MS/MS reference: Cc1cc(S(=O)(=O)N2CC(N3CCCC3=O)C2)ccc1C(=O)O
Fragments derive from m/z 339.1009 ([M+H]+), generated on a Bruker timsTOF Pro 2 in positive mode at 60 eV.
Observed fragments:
69.033; 119 / 70.066; 46 / 71.071; 70
77.039; 1000 / 79.054; 848 / 82.066; 75
83.061; 153 / 84.081; 70 / 86.060; 178
94.066; 77 / 95.058; 64 / 98.059; 77
123.092; 179 / 123.095; 190 / 129.057; 75
135.046; 670 / 137.050; 61
